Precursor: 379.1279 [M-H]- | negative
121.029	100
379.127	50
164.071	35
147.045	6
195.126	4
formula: C19H19F3N2O3
smiles: Oc1ccc2c(c1)OCCN(C(=O)NCCc1ccc(C(F)(F)F)cc1)C2
instrument: Bruker timsTOF Pro 2
collision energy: stepped 20/40/60 eV
ccs: 190.2
